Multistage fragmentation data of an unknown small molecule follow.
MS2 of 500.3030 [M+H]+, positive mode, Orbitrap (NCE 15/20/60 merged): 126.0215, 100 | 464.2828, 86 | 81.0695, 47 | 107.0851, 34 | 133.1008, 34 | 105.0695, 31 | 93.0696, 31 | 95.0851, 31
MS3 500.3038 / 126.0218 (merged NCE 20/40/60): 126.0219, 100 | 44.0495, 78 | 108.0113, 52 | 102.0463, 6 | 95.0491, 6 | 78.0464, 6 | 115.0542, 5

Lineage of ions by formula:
C26H46NO6S+, minus C24H38O3 gives C2H8NO3S+
Formula	C26H45NO6S
Np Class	Terpenoids / Steroids / Cholane steroids
Smiles	CC(CCC(=O)NCCS(=O)(=O)O)C1CCC2C3CCC4CC(O)CCC4(C)C3CC(O)C12C
Name	Taurodeoxycholic acid
